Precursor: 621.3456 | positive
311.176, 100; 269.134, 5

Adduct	[2M+H]+
Neutral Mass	310.1681
Formula	C19H22N2O2
Fragments	311.176 C19H23N2O2+
Rdbe	10
Groups	amide; benzene ring; pyridine
Smiles	n1cccc(OC(C)C)c1C(=O)N1CCc2cc(C)c(C)cc21
Instrument	Bruker timsTOF Pro 2
Collision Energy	20 eV
Ccs	235.7
